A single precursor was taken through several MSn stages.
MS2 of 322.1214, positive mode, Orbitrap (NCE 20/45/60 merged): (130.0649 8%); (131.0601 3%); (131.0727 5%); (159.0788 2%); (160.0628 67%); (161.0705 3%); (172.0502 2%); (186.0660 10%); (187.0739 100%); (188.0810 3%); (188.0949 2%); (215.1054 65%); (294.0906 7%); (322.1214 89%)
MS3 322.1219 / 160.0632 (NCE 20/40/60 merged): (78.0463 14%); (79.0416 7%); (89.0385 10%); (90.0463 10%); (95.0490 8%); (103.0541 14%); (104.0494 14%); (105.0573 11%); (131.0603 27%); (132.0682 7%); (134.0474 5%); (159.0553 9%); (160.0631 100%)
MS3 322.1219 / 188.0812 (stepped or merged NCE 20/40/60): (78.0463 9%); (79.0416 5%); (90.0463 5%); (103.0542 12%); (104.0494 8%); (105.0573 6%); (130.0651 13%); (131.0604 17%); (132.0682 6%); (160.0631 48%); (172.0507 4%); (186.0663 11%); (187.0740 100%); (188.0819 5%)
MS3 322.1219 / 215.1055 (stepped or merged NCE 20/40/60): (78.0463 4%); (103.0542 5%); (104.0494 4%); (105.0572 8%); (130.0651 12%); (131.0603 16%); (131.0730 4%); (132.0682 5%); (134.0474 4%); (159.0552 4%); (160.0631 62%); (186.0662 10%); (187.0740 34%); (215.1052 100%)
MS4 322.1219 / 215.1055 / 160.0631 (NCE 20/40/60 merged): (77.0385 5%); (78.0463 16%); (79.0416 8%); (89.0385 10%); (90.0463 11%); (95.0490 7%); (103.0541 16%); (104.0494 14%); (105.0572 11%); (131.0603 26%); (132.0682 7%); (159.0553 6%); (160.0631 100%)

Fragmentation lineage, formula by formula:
C15H20N3O3S+, minus C5H10O2S gives C10H10N3O+
ADDUCT	[M+H]+
FORMULA	C15H19N3O3S
SMILES	CCCS(=O)(=O)Nc1cccc(-c2ccc(OCC)nn2)c1
